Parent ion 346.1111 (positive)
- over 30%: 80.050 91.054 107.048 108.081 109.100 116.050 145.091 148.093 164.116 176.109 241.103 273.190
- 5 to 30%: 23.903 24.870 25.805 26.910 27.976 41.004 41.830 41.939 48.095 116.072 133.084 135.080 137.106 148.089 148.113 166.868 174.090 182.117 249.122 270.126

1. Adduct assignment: [M+H]+
2. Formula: C18H19NO4S
3. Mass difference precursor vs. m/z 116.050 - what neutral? C10H14O4S
4. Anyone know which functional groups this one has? methoxy, aniline nitrogen, sulfonamide, benzene ring
5. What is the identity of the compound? 1'-(2,6-dimethoxybenzenesulfonyl)-1',2'-dihydrospiro[cyclopropane-1,3'-indole]
6. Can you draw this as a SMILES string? COc1cccc(OC)c1S(=O)(=O)N1CC2(CC2)c2ccccc21
7. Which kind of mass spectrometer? Bruker timsTOF Pro 2
8. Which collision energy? 40 eV
9. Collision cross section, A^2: 264.4
